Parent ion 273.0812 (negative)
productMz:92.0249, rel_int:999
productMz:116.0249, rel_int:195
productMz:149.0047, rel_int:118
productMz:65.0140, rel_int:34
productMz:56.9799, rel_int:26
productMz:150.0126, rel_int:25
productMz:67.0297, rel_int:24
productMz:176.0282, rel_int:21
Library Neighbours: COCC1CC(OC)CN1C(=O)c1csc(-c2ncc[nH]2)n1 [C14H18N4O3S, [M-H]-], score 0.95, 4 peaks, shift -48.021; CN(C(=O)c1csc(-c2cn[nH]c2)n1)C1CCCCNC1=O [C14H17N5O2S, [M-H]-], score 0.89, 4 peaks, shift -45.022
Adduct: [M-H]-
Candidate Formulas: C13H14N4OS (-1.3 ppm), C13H20ClO2P (-1.7 ppm), C14H15N2O2P (+5.0 ppm); 16 CHNOPSFCl formulas within 5 ppm
Formula: C13H14N4OS
Fragments: 149.0047 C6H3N3S-; 65.0140 C3HN2-
Smiles: c1(C(=O)N(CC=C)C2CC2)csc(-c2cnc[nH]2)n1
Instrument: Orbitrap ID-X
Collision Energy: NCE 60%
